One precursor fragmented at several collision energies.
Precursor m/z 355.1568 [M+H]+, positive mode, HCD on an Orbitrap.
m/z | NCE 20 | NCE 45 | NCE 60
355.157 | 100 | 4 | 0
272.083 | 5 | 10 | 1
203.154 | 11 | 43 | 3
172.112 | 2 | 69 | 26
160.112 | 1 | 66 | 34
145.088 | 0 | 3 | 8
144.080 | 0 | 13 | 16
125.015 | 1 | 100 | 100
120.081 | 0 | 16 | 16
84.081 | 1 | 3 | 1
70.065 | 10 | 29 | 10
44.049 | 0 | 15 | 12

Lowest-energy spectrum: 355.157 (C21H24ClN2O+) on top. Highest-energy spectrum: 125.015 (C7H6Cl+) on top.
- Deduce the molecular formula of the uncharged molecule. C21H23ClN2O
- Elucidated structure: Cc1ccc2c(c1)C1CN(C)CCC1N2C(=O)Cc1ccc(Cl)cc1
